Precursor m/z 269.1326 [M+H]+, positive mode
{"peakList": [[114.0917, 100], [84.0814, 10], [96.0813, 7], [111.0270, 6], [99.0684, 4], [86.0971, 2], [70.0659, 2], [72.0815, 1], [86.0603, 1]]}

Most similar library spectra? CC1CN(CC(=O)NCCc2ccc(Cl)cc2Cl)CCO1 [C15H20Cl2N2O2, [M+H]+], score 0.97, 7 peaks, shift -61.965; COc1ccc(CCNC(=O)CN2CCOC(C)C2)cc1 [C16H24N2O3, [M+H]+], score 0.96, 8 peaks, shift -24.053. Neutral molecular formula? C13H20N2O2S. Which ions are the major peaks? 114.0917 C6H12NO+; 111.0270 C6H7S+; 99.0684 C5H9NO+; 96.0813 C6H10N+; 84.0814 C5H10N+. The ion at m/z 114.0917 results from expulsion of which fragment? C7H9NOS. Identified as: 2-(2-methylmorpholin-4-yl)-N-[2-(thiophen-2-yl)ethyl]acetamide. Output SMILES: c1(CCNC(=O)CN2CCOC(C)C2)cccs1. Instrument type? Bruker timsTOF Pro 2. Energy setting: 40 eV. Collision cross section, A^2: 161.7.
